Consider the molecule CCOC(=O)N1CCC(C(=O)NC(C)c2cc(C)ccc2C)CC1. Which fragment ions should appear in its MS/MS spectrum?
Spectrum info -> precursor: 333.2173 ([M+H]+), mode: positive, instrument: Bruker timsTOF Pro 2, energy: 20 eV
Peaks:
(133.102,999) = C10H13+, (155.082,151) = C7H11N2O2+, (201.124,89) = C9H17N2O3+, (184.097,79) = C9H14NO3+, (112.076,52) = C6H10NO+
Collision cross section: 185.8
